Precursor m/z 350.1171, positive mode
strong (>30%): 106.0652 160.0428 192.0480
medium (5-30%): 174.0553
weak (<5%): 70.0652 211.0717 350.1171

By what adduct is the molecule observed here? [M+H]+. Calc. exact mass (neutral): 349.1096. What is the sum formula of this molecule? C16H19N3O4S. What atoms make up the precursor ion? C16H20N3O4S+. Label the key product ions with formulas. 211.0717 C9H11N2O4+, 192.0480 C10H10NOS+, 174.0553 C10H8NO2+, 160.0428 C6H10NO2S+, 106.0652 C7H8N+. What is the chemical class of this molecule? Beta lactams. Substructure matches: carboxylic acid; amide; lactam; primary amine; thioether; benzene ring. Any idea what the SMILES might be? CC1(C)SC2C(NC(=O)C(N)c3ccccc3)C(=O)N2C1C(=O)O. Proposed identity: Ampicillin. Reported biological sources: Streptomyces niveus, Streptomyces koyangensis, Streptomyces hygroscopicus, Streptomyces albidoflavus. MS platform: Orbitrap ID-X. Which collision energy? NCE 15.
